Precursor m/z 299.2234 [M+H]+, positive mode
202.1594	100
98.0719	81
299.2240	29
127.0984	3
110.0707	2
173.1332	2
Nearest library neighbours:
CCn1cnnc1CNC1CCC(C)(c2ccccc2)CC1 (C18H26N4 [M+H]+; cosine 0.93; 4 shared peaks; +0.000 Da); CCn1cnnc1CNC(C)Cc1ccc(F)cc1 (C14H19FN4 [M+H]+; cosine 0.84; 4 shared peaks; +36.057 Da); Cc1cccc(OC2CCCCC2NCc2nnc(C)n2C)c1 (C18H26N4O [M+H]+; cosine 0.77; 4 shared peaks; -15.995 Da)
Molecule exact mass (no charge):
298.2157
Formula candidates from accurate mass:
C18H26N4 (+1.3 ppm), C15H27FN4O (-2.6 ppm), C8H24F2N10 (+2.6 ppm), C17H30O4 (+5.7 ppm), C12H28F2N4O2 (-6.4 ppm); 6 CHNOPSFCl formulas within 10 ppm
What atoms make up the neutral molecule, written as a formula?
C18H26N4
Interpret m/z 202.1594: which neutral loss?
C4H7N3
Enter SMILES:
C1CCCC(NCc2nnc(C)n2C)C1Cc1ccccc1
Name:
2-benzyl-N-[(4,5-dimethyl-4H-1,2,4-triazol-3-yl)methyl]cyclohexan-1-amine
Which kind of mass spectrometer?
Bruker timsTOF Pro 2
Which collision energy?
20 eV
Collision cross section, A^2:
171.8
